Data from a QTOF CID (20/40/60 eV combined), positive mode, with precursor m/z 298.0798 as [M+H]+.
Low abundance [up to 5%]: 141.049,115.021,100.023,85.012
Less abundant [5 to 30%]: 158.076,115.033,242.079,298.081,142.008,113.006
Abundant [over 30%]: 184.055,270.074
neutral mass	297.0718
candidate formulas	C13H10F3N3O2 (0.0 ppm), C11H15N5OS2 (+2.4 ppm), C16H9F2N3O (+3.9 ppm), C7H15ClF3N3O4 (+7.4 ppm), C15H17ClFNS (-9.8 ppm); 48 CHNOPSFCl formulas within 10 ppm
formula	C11H15N5OS2
smiles	C(C)(C)Cc1nnc(NC(=O)c2snnc2CC)s1
name	4-ethyl-N-[5-(2-methylpropyl)-1,3,4-thiadiazol-2-yl]-1,2,3-thiadiazole-5-carboxamide
